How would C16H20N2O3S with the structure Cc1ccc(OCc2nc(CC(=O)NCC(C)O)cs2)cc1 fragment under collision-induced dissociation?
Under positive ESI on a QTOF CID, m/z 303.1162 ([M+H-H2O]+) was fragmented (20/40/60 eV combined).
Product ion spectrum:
strong (>30%): 110.0068 [C5H4NS+] 111.0145 [C5H5NS+] 139.0094 [C6H5NOS+] 195.0595 [C9H11N2OS+] 196.0673 [C9H12N2OS+] 303.1164 [C16H19N2O2S+]
medium (5-30%): 113.0297 [C5H7NS+] 137.0179 [C6H5N2S+] 138.0018 [C6H4NOS+] 138.0256 [C6H6N2S+] 218.0639 [C12H12NOS+] 246.0600 [C13H12NO2S+]
Collision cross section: 165.4
